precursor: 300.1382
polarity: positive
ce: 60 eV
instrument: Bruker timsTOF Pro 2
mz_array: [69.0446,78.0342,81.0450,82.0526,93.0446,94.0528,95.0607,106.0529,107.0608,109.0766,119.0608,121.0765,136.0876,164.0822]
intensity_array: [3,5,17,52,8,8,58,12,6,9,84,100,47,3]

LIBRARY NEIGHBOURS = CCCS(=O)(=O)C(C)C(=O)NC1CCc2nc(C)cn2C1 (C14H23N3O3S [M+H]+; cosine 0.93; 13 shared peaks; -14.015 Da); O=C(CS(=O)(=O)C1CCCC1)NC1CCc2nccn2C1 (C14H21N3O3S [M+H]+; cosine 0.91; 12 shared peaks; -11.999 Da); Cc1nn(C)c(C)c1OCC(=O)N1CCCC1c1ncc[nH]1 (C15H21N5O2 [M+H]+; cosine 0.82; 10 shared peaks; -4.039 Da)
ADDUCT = [M+H]+
FORMULA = C13H21N3O3S
SMILES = CC(C)CS(=O)(=O)CC(=O)NC1CCc2nccn2C1
NAME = N-{5H,6H,7H,8H-imidazo[1,2-a]pyridin-6-yl}-2-(2-methylpropanesulfonyl)acetamide
